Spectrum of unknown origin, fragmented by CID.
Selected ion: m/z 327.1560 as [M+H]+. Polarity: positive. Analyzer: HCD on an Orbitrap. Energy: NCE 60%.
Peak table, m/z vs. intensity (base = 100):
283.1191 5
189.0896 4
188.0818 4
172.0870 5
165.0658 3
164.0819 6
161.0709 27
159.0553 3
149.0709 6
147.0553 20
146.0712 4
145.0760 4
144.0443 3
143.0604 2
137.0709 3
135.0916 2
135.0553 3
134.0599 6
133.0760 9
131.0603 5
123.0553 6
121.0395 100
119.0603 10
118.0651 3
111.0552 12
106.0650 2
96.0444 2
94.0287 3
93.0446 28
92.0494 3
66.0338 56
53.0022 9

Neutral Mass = 326.1491
Precursor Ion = C16H19N6O2+
Fragments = 121.0395 C6H5N2O+, 93.0446 C5H5N2+, 66.0338 C4H4N+
Formula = C16H18N6O2
Rdbe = 11
Groups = amide; pyridine; piperazine; pyrimidine
Smiles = Cc1ncncc1C(=O)N1CCN(c2ncccc2C(N)=O)CC1
